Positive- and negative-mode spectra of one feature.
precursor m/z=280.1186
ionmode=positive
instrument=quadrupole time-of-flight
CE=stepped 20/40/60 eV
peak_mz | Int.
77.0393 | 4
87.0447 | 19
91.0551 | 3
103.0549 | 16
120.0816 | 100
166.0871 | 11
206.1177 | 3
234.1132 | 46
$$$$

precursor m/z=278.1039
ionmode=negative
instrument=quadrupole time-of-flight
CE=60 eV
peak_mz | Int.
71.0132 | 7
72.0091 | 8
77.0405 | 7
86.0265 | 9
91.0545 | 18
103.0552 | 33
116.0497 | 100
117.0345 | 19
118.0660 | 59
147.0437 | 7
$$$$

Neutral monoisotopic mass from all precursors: 279.1113 from 280.1186 as [M+H]+, 279.1112 from 278.1039 as [M-H]-.
Q: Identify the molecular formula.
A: C14H17NO5
Q: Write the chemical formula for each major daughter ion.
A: from the [M+H]+ precursor, 234.1132 C13H16NO3+; 166.0871 C9H12NO2+; 120.0816 C8H10N+; 103.0549 C8H7+; 87.0447 C4H7O2+
Q: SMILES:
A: O=C(O)C(Cc1ccccc1)NC(=O)C1COCCO1
